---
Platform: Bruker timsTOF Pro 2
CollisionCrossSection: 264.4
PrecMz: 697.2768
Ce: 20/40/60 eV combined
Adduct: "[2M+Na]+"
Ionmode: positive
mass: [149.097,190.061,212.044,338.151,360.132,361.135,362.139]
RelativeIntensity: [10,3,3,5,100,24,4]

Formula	C19H19N3O3
Fragments	360.132 C19H19N3NaO3+, 149.097 C10H13O+
Smiles	CCC(NC(=O)c1cnc2ccccn2c1=O)c1ccc(OC)cc1
